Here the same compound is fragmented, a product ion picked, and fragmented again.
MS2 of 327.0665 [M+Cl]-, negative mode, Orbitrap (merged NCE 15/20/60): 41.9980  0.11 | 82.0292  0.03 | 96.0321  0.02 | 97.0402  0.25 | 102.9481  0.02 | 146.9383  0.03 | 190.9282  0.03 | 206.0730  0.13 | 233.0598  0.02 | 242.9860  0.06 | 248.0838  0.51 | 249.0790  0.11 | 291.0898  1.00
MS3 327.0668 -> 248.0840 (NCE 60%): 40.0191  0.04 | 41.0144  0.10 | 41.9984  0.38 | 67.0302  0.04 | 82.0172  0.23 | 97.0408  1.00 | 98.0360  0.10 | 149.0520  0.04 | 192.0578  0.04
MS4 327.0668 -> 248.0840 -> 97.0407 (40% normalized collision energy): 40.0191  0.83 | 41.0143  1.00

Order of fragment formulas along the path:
C13H13ClFN4O3- -(CH2ClNO)-> C12H11FN3O2- -(C8H6FNO)-> C4H5N2O-
1. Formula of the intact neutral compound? C13H13FN4O3
2. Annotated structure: Cc1cc(NC(=O)CNc2ccc(F)c(C(N)=O)c2)no1
3. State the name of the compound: 2-fluoro-5-({[(5-methyl-1,2-oxazol-3-yl)carbamoyl]methyl}amino)benzamide
